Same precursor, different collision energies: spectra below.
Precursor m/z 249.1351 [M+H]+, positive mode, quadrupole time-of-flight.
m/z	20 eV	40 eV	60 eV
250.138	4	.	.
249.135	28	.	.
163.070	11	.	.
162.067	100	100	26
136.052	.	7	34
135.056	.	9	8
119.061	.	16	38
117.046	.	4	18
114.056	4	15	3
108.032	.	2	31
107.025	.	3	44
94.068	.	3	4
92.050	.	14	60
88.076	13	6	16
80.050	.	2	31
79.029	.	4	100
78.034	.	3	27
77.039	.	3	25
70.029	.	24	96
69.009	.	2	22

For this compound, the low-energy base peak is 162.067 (C8H8N3O+) and the high-energy base peak is 79.029 (C4H3N2+).
Q: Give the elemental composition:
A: C12H16N4O2
Q: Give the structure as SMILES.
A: O=C(Nc1ccc(C2CC2)nn1)N1CCOCC1
